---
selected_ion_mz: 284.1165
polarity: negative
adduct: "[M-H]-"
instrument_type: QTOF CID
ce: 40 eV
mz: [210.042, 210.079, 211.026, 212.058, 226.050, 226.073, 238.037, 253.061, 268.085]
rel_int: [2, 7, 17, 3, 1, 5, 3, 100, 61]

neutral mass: 285.1226
formula: C14H15N5O2
fragments: 268.085 C13H10N5O2-; 253.061 C12H7N5O2-; 226.073 C11H8N5O-; 210.079 C11H8N5-
smiles: COc1cc(Nc2ncnc3c2cnn3C)cc(OC)c1
name: N-(3,5-dimethoxyphenyl)-1-methyl-1H-pyrazolo[3,4-d]pyrimidin-4-amine
